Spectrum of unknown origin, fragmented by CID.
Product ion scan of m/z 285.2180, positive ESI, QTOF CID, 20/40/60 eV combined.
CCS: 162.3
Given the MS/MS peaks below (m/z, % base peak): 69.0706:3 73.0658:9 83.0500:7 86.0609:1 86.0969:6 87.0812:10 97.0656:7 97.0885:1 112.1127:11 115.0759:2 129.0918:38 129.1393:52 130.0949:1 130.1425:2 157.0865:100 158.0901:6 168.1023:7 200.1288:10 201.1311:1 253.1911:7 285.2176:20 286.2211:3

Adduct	[M+H]+
Formula	C15H28N2O3
Smiles	COC(=O)CC(C)(C)CC(=O)N1CCN(C)CC1(C)C
